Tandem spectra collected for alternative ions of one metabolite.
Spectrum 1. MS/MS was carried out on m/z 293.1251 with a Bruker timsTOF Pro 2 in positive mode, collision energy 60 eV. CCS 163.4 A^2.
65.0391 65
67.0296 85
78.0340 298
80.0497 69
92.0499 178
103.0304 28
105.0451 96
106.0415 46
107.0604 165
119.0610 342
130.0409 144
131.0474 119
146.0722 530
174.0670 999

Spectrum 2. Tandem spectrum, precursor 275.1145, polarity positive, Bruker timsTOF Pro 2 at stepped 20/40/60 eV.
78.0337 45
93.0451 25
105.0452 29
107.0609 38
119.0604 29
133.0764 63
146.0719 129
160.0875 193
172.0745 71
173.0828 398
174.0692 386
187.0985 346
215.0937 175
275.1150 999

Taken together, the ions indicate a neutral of 292.1178 from 293.1251 as [M+H]+, 292.1178 from 275.1145 as [M+H-H2O]+.
- Molecular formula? C13H16N4O4
- Annotate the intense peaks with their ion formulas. from the [M+H-H2O]+ precursor, 215.0937 C11H11N4O+, 187.0985 C10H11N4+, 173.0828 C9H9N4+, 146.0719 C8H8N3+
- SMILES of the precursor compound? COC(=O)C(CO)NC(=O)c1cnn2c(C)cc(C)nc12
